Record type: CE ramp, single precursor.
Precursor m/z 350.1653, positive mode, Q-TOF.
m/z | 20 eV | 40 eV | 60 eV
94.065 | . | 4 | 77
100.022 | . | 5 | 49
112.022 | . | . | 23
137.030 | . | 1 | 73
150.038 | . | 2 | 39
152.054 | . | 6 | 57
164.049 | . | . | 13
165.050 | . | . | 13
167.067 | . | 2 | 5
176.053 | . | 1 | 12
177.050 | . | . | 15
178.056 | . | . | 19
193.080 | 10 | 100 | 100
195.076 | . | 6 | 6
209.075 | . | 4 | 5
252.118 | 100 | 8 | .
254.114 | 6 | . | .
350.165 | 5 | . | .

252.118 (C12H18N3OS+) dominates at low energy and 193.080 (C10H13N2S+) at high energy.
1. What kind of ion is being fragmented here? [M+H]+
2. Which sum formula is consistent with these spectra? C16H23N5O2S
3. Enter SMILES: C(C)(c1nc(CC)no1)N1CCC(NC(C)=O)(c2nc(C)cs2)C1
4. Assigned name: N-{1-[1-(3-ethyl-1,2,4-oxadiazol-5-yl)ethyl]-3-(4-methyl-1,3-thiazol-2-yl)pyrrolidin-3-yl}acetamide
